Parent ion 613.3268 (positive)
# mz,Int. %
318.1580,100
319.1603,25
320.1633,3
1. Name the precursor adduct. [2M+Na]+
2. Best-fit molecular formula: C18H21N3O
3. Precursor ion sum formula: C36H42N6NaO2+
4. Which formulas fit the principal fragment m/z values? 318.1580 C18H21N3NaO+
5. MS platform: Bruker timsTOF Pro 2
6. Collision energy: 20/40/60 eV combined
7. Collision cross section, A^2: 249.8
